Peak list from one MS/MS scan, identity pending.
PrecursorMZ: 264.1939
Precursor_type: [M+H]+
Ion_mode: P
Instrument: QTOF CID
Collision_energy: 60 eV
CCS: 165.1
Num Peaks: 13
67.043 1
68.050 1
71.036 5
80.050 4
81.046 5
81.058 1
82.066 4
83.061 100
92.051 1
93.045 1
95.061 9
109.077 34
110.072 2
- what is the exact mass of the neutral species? 263.1858
- Assign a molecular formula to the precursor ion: C12H22N7+
- List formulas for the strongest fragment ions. 109.077 C6H9N2+, 95.061 C5H7N2+, 83.061 C4H7N2+
- m/z 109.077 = C6H9N2+
- What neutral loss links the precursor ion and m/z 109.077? C6H13N5
- Formula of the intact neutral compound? C12H21N7
- how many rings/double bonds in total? 6
- What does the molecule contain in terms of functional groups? secondary amine; pyrazole
- Best-matching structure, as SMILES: CCCCn1nnnc1CNCCn1cc(C)cn1
